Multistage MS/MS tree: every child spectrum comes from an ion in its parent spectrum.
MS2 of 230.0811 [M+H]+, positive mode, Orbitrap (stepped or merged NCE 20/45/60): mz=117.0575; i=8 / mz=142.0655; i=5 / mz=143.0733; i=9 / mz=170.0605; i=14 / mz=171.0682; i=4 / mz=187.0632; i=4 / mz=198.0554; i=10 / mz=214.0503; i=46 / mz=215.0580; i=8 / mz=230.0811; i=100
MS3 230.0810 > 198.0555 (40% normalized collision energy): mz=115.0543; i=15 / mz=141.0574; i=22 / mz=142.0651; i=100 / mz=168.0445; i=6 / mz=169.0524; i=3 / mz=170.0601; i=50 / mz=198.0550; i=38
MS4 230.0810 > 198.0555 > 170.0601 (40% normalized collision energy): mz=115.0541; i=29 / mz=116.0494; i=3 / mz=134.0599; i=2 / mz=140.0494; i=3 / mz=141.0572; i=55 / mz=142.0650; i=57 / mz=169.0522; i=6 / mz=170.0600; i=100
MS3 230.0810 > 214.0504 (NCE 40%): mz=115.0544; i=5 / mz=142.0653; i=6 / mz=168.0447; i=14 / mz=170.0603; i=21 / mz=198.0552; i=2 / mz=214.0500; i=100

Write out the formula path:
C13H12NO3+ -(CH4O)-> C12H8NO2+ -(CO)-> C11H8NO+
C13H12NO3+ -(CH4)-> C12H8NO3+
Which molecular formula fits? C13H11NO3. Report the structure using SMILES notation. COc1ccc(C(=O)O)cc1-c1ccccn1.
